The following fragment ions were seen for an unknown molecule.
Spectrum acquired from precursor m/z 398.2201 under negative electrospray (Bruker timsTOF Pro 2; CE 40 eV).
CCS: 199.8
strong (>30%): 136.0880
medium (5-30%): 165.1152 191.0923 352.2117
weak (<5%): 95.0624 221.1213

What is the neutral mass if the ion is [M+HCOO]-? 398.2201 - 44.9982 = 353.2219 Da.
How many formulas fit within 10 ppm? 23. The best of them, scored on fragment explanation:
C20H27N5O +1.0 ppm, 100%
C17H28FN5O2 -2.3 ppm, 100%
C17H33F2NO2S +5.4 ppm, 98%
C20H32FNOS +8.6 ppm, 98%
Fragment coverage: C20H27N5O equals C17H28FN5O2. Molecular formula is C20H27N5O (+1.0 ppm, RDBE 10).
Fragment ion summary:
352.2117 C20H26N5O-, loss of formic acid from the adduct (CH2O2)
191.0923 C9H11N4O-, loss of C12H17NO2
165.1152 C8H13N4-, loss of C13H15NO3
136.0880 C7H10N3-, loss of C14H18N2O3
95.0624 C5H7N2-, loss of C16H21N3O3
Fragment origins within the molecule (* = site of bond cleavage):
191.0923 *C(=O)NCc1nnc2n1CCCCC2
165.1152 *NCc1nnc2n1CCCCC2
136.0880 *c1nnc2n1CCCCC2
The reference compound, O=C(NCc1nnc2n1CCCCC2)NCC1(c2ccccc2)CCC1, has the formula C20H27N5O.
